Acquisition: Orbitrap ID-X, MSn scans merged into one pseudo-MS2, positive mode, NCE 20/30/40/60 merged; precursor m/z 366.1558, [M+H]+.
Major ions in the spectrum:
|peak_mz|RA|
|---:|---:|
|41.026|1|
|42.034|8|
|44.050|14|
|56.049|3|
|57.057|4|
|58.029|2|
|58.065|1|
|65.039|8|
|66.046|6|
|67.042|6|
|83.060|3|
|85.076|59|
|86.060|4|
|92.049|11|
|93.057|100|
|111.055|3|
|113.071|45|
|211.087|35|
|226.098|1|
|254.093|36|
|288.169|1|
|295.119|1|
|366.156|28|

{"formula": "C19H19N5O3", "smiles": "CN1CC(c2nc(-c3cccc(OCc4cccnc4)c3)no2)NCC1=O"}
